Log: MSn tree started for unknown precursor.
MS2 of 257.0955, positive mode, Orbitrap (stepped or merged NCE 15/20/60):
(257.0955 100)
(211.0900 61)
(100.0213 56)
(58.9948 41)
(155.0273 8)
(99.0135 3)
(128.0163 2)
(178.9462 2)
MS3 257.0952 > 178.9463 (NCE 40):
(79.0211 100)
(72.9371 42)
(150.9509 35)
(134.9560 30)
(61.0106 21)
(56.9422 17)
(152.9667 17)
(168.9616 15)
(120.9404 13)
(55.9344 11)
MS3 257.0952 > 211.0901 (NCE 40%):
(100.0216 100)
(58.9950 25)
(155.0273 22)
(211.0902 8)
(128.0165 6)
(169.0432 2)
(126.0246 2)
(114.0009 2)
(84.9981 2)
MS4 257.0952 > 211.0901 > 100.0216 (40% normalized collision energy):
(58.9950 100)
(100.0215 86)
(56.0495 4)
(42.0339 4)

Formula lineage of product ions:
C11H17N2O3S+ -(CH2O2)-> C10H15N2OS+ -(C6H9NO)-> C4H6NS+
Which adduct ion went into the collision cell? [M+H]+
What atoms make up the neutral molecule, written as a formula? C11H16N2O3S
Can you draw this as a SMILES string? Cc1ncc(C(=O)NC(CC(C)C)C(=O)O)s1
